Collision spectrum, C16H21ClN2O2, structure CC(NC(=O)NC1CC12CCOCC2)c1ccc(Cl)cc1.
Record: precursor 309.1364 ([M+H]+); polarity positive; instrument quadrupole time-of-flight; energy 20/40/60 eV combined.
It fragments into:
77.039 12 C6H5+
79.055 3 C6H7+
81.071 10 C6H9+
82.067 5 C5H8N+
91.055 4 C7H7+
93.071 8 C7H9+
98.097 3 C6H12N+
103.055 33 C8H7+
110.097 8 C7H12N+
111.081 68 C7H11O+
128.108 100 C7H14NO+
139.032 48 C8H8Cl+
171.113 4 C8H15N2O2+
309.138 13 C16H22ClN2O2+
CCS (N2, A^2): 170.9
